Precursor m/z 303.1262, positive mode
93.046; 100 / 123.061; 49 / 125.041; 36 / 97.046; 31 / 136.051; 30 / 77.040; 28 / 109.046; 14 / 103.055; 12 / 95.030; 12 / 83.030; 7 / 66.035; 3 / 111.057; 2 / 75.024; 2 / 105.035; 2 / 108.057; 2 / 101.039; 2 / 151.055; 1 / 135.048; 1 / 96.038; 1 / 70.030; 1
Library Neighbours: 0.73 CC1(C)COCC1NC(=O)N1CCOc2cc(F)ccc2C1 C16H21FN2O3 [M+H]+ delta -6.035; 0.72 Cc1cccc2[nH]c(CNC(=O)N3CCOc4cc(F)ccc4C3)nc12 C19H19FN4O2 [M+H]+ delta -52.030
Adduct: [M+H]+
Formula: C15H15FN4O2
Fragments: 125.041 C7H6FO+; 123.061 C8H8F+; 97.046 C6H6F+
Smiles: O=C(NCc1ncccn1)N1CCOc2cc(F)ccc2C1
Instrument: Bruker timsTOF Pro 2
Collision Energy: 60 eV
Ccs: 165.9
